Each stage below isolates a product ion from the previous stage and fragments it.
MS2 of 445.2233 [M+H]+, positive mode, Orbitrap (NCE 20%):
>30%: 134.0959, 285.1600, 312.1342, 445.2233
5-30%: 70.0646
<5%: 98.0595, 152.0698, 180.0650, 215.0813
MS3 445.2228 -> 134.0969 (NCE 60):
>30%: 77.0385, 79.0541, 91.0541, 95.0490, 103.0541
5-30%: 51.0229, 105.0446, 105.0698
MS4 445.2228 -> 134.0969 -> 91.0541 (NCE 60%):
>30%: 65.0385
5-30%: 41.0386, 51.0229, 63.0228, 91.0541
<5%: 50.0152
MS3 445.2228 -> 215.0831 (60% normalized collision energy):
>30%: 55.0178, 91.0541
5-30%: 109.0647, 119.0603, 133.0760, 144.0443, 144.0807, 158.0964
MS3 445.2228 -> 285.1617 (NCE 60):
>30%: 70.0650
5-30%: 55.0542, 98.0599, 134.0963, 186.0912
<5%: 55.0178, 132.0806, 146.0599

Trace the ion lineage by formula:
C26H29N4O3+ -(C17H17N3O3)-> C9H12N+ -(C2H5N)-> C7H7+
C26H29N4O3+ -(C14H18N2O)-> C12H11N2O2+
C26H29N4O3+ -(C9H8N2O)-> C17H21N2O2+
Q: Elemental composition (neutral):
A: C26H28N4O3
Q: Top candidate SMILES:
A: Cc1ccc(-c2noc(C3CCCN3C(=O)C3CC(=O)N(c4ccc(C)c(C)c4)C3)n2)cc1
Q: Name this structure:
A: 1-(3,4-DIMETHYLPHENYL)-4-{2-[3-(4-METHYLPHENYL)-1,2,4-OXADIAZOL-5-YL]PYRROLIDINE-1-CARBONYL}PYRROLIDIN-2-ONE
